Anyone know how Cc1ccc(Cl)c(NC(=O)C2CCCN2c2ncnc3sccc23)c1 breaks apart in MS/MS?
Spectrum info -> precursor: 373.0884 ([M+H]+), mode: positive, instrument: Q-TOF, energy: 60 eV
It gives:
strong (>30%): 136.010 [C6H4N2S+] 150.026 176.028 [C8H6N3S+] 177.036
medium (5-30%): 108.999 123.014 124.010 135.002 [C6H3N2S+] 152.028 [C6H6N3S+] 163.033 [C8H7N2S+] 164.030 175.033 [C9H7N2S+] 204.060 [C10H10N3S+]
weak (<5%): 122.007 187.033 [C10H7N2S+] 189.036
Collision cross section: 189.0
